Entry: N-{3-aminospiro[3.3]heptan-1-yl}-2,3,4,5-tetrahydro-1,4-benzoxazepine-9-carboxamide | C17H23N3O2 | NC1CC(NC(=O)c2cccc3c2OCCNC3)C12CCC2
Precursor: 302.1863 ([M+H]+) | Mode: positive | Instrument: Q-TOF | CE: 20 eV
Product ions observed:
mz: [110.0967,133.0289,176.0710,193.0979,259.1441,285.1609,302.1868]
I: [6,10,92,5,2,10,100]
